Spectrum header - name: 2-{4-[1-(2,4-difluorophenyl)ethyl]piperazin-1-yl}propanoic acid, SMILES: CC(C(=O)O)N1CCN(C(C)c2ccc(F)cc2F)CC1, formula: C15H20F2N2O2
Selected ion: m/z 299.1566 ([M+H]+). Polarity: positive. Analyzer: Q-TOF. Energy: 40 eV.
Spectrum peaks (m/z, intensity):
84.081,"3" (C5H10N+)
101.039,"21" (C8H5+)
113.108,"32" (C6H13N2+)
121.045,"33" (C8H6F+)
141.051,"100" (C8H7F2+)
159.113,"4" (C7H15N2O2+)
